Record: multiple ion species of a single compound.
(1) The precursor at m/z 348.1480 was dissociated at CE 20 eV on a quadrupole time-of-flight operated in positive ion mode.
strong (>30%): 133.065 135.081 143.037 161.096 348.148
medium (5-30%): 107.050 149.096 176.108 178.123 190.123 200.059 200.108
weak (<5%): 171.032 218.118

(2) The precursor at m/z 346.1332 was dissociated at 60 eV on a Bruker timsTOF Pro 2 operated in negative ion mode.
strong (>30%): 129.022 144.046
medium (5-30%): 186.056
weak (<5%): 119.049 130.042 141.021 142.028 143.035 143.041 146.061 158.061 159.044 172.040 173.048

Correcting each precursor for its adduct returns 347.1407 from 348.1480 as [M+H]+, 347.1405 from 346.1332 as [M-H]-.
Q: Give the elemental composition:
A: C18H22ClN3O2
Q: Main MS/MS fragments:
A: from the [M-H]- precursor, 186.056 C11H8NO2-, 144.046 C9H6NO-, 129.022 C5H6ClN2-
Q: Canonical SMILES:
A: CCOc1ccc(C2CC2NC(=O)Cn2nc(C)c(Cl)c2C)cc1
